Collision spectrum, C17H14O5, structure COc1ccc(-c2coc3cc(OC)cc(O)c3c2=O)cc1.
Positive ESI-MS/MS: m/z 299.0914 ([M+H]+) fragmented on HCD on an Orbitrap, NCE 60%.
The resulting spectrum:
mz,intensity,formula
138.0312,42,
158.0364,25,C10H6O2+
166.0262,25,
184.0367,35,
227.0706,100,C14H11O3+
243.1020,27,
255.0655,48,C15H11O4+
256.0734,99,C15H12O4+
267.0656,23,C16H11O4+
283.0608,39,C16H11O5+
284.0687,29,C16H12O5+
299.0920,23,C17H15O5+
